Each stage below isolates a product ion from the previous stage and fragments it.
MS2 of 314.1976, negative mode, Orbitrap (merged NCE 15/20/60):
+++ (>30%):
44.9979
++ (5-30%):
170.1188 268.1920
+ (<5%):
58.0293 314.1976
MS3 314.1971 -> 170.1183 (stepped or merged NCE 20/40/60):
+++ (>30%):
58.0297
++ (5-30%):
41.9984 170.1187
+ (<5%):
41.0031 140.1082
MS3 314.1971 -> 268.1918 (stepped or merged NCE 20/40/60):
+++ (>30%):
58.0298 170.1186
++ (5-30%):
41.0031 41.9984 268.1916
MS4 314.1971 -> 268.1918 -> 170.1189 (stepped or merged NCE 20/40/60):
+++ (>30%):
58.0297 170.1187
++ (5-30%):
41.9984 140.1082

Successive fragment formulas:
C16H28NO5- -(C7H12O3)-> C9H16NO2-
C16H28NO5- -(CH2O2)-> C15H26NO3- -(C6H10O)-> C9H16NO2-
{"adduct": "[M+HCOO]-", "formula": "C15H27NO3", "smiles": "CC(NC(=O)CC1(O)CCCCC1)C1CCOCC1"}
